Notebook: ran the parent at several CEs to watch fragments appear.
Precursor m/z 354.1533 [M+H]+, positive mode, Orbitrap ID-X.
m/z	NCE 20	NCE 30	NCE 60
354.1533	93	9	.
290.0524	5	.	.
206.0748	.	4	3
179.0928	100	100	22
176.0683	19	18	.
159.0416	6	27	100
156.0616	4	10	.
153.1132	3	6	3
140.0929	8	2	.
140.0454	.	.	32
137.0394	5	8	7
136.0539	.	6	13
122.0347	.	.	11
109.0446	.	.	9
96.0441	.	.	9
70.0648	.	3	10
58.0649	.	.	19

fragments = 179.0928 C8H11N4O+; 176.0683 C8H9F3N+
formula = C16H18F3N5O
smiles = CN1CCn2nc(NC(=O)NCc3ccccc3C(F)(F)F)cc2C1
